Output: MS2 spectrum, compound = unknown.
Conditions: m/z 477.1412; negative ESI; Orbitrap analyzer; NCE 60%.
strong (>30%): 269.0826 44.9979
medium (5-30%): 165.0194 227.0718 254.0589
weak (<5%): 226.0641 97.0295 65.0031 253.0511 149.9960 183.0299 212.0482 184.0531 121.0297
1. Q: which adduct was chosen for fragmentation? [M+HCOO]-
2. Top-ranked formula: C22H24O9
3. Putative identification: 5-MethoxyPinocembroside
4. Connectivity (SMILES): COc1cc(OC2OC(CO)C(O)C(O)C2O)cc2c1C(=O)CC(c1ccccc1)O2
